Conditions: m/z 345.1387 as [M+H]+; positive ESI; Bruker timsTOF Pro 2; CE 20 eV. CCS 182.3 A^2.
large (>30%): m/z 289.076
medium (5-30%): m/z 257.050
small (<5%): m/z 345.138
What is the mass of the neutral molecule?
344.1307
Which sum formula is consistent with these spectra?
C17H20N4O2S
Which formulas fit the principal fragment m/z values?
289.076 C13H13N4O2S+; 257.050 C12H9N4OS+
SMILES:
COCc1nc(C(=O)Nc2nc3ccccc3n2C(C)(C)C)cs1
